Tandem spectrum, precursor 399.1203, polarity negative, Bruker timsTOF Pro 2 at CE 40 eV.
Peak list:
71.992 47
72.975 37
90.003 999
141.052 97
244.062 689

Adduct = [M+HCOO]-
Formula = C17H20F2N2O2S
Fragments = 141.052 C8H7F2-, 90.003 C2H4NOS-, 72.975 C2HOS-, 71.992 C2H2NS-
Smiles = Cc1noc(C)c1CSCC(=O)NCC(C)c1ccc(F)c(F)c1
